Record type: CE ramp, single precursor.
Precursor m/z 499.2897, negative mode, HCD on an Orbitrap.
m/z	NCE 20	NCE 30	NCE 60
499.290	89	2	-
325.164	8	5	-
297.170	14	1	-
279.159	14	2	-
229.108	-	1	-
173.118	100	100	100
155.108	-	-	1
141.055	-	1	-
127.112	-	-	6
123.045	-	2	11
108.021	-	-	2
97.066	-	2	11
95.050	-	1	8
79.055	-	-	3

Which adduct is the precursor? [M-H]-. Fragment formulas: 297.170 C16H25O5-; 279.159 C16H23O4-; 173.118 C9H17O3-; 123.045 C7H7O2-; 97.066 C6H9O-. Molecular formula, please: C26H44O9. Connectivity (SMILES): CC(=CC(=O)OCCCCCCCCC(=O)O)CC1OCC(CC2OC2C(C)C(C)O)C(O)C1O. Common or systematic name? Mupirocin. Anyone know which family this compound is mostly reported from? Pseudomonadaceae.
